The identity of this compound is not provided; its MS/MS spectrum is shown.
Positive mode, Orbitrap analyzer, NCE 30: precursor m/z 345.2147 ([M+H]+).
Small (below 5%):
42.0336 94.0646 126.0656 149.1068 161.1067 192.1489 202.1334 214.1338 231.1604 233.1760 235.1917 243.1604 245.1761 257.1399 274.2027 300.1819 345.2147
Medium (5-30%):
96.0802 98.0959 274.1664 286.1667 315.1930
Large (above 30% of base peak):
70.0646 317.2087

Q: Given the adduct [M+H]+, what is the neutral mass? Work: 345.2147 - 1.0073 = 344.2074 Da.
Searched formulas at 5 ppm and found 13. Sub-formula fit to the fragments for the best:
C16H24N8O +0.3 ppm, 46%
C18H27F3N2O -0.4 ppm, 32%
C12H29FN4O6 +0.9 ppm, 15%
C16H32N4S2 +1.7 ppm, 41%
C13H25FN8O2 -3.0 ppm, 16%
C16H24N8O (+0.3 ppm, RDBE 9) gives the best fit to the product ions.
Annotated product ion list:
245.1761 C14H21N4+, loss of C2H4N4O
235.1917 C13H23N4+, loss of C3H2N4O
233.1760 C13H21N4+, loss of C3H4N4O
202.1334 C12H16N3+, loss of C4H9N5O
149.1068 C9H13N2+, loss of C7H12N6O
98.0959 C6H12N+, loss of C10H13N7O
96.0802 C6H10N+, loss of C10H15N7O
70.0646 C4H8N+, loss of C12H17N7O
Solution: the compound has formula C16H24N8O and SMILES Cc1nc(C2CCN(C)CC2)c2n1CCN(C(=O)Cn1cnnn1)C2.
